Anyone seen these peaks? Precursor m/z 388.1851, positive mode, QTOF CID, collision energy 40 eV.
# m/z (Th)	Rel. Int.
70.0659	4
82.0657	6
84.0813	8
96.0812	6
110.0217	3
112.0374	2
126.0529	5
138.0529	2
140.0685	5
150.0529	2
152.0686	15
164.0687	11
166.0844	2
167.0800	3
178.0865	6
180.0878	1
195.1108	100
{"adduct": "[M+H]+", "formula": "C18H24F3N3O3", "fragments": "195.1108 C8H14F3N2+; 164.0687 C7H9F3N+; 152.0686 C6H9F3N+; 84.0813 C5H10N+; 82.0657 C5H8N+", "smiles": "O=C(CN1CCCN(CC(F)(F)F)CC1)Nc1ccc2c(c1)OCCCO2"}
